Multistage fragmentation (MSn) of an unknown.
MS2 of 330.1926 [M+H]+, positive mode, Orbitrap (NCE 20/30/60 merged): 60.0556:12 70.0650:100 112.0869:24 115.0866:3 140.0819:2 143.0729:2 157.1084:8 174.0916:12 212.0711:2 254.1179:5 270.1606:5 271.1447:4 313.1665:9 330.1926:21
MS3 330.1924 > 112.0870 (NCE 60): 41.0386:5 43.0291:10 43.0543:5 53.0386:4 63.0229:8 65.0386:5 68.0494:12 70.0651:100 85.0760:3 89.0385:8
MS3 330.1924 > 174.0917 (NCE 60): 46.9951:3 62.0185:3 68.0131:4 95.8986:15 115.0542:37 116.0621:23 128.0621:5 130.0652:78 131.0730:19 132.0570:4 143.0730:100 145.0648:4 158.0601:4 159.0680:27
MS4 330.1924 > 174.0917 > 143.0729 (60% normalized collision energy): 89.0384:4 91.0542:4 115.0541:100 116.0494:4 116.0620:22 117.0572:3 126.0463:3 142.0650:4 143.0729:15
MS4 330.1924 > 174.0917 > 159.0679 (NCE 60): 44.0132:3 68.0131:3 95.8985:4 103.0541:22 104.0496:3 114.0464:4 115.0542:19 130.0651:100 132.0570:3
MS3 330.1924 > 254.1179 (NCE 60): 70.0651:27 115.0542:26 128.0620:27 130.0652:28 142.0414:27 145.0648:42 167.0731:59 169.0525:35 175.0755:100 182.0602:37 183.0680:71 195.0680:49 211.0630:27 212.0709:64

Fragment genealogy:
C17H24N5O2+ -(C12H14N2O2)-> C5H10N3+
C17H24N5O2+ -(C6H12N4O)-> C11H12NO+ -(CH3O)-> C10H9N+
C17H24N5O2+ -(C6H12N4O)-> C11H12NO+ -(CH3)-> C10H9NO+
C17H24N5O2+ -(CH8N4)-> C16H16NO2+
Q: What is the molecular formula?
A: C17H23N5O2
Q: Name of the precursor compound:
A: H-Arg-4MbetaNA
Q: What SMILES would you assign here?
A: c1c(NC(=O)C(N)CCCN=C(N)N)cc(OC)c2ccccc12
